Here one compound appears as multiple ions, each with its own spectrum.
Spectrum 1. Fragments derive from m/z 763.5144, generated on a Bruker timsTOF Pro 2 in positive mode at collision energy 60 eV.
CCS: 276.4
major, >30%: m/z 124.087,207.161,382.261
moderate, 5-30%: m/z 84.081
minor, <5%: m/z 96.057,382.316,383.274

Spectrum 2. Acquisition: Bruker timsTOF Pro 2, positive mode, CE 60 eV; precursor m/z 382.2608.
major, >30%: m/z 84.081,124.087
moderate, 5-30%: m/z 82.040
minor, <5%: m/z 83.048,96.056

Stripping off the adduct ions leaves 381.2536 from 763.5144 as [2M+H]+, 381.2535 from 382.2608 as [M+H]+.
Q: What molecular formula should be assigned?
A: C22H31N5O
Q: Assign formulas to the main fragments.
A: from the [M+H]+ precursor, 124.087 C6H10N3+, 96.056 C4H6N3+, 84.081 C5H10N+, 83.048 C5H7O+, 82.040 C3H4N3+
Q: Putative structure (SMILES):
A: Cc1ccc(CCNC(=O)N2CCCCC2c2nnc3n2CCCC3)c(C)c1
